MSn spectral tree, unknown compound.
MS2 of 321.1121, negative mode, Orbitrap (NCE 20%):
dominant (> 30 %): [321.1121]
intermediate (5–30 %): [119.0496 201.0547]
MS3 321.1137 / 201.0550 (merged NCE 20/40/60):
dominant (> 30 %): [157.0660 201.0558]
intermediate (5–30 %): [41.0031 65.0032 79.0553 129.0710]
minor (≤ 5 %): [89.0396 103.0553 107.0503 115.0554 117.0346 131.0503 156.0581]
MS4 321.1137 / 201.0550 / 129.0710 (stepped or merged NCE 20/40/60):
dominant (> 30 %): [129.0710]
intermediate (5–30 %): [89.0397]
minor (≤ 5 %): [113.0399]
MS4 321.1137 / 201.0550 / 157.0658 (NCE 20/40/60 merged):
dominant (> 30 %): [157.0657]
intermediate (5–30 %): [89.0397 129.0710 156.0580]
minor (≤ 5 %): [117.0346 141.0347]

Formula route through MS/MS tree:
C20H17O4-, minus C8H8O gives C12H9O3-, minus C2O3 gives C10H9-
C20H17O4-, minus C8H8O gives C12H9O3-, minus CO2 gives C11H9O-
Ion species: [M-H]-. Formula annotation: C20H18O4. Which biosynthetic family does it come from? Shikimates and Phenylpropanoids; Flavonoids. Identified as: Isobavachromene. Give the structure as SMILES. CC1(C)C=Cc2c(ccc(C(=O)C=Cc3ccc(O)cc3)c2O)O1.
